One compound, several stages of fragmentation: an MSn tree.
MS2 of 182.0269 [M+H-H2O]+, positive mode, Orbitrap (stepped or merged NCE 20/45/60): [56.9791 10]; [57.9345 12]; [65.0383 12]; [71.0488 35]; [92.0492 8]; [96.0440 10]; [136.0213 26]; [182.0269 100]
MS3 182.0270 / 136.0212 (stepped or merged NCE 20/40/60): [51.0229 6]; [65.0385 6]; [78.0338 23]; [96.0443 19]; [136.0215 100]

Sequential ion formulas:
C8H8NO2S+, minus CH2O2 gives C7H6NS+
Formula: C8H9NO3S
Smiles: O=C(O)c1csc(C2CCCO2)n1
